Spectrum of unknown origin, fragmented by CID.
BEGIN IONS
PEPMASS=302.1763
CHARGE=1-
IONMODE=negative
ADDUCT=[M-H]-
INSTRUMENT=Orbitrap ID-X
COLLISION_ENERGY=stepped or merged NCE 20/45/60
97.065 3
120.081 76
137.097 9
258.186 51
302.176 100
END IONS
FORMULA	C18H25NO3
SMILES	Cc1ccc(NC(=O)C2CCC(C)(C(=O)O)C2(C)C)cc1C
